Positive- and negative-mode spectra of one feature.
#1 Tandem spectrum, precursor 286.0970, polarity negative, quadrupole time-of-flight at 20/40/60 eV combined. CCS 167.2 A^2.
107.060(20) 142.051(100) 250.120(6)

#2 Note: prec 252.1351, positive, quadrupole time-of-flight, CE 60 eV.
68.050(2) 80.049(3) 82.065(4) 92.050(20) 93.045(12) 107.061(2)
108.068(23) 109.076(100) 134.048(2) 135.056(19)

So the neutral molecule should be 251.1276 from 286.0970 as [M+Cl]-; 251.1278 from 252.1351 as [M+H]+.
{"formula": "C12H17N3O3", "fragments": "from the [M+Cl]- precursor, 250.120 C12H16N3O3-; 142.051 C6H8NO3-; 107.060 C6H7N2-", "smiles": "C1(CO)(NC(=O)Nc2ccnc(C)c2)CCOC1"}
